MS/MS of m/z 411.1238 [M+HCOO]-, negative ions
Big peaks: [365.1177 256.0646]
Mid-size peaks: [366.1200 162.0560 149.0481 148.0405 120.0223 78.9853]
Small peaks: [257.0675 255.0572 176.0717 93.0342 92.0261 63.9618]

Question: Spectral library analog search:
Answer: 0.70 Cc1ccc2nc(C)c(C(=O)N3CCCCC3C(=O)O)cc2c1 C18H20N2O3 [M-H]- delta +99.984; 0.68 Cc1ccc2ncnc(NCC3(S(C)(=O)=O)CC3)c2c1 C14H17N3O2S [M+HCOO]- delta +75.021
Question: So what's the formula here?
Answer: C17H22N2O5S
Question: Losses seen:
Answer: CH2O2 (formic acid from the adduct) to 365.1177
Question: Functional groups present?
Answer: amide; sulfone; benzene ring
Question: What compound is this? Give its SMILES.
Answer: Cc1noc(C)c1COc1ccc(C(=O)NCCCS(C)(=O)=O)cc1
Question: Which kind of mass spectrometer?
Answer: Bruker timsTOF Pro 2
Question: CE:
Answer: 20/40/60 eV combined
Question: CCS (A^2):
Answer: 202.8
